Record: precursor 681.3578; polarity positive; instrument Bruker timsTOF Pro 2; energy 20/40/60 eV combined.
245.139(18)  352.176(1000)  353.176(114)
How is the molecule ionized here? [2M+Na]+. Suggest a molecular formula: C17H23N5O2. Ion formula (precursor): C34H46N10NaO4+. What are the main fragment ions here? 352.176 C17H23N5NaO2+. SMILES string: Cc1cc[nH]c1C(=O)NCC1CCC(=O)N(C)C1c1cnn(C)c1.
